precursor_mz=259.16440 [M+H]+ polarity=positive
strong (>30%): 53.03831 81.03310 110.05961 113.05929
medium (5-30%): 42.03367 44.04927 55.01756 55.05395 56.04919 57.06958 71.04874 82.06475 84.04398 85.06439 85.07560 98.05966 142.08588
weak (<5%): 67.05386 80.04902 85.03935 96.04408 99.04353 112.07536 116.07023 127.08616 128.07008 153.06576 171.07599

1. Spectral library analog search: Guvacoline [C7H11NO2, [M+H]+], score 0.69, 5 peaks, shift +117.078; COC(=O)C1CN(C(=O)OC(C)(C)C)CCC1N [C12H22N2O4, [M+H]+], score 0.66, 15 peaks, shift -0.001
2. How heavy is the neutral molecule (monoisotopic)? 258.1580
3. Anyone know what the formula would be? C12H22N2O4
4. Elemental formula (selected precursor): C12H23N2O4+
5. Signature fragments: 57.06958 = butyl cation
6. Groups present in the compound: ester; methoxy; secondary amine; carbamate; piperidine
7. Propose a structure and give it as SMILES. COC(=O)C1CNCCC1NC(=O)OC(C)(C)C
8. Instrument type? Orbitrap ID-X
9. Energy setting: 60% (normalized)
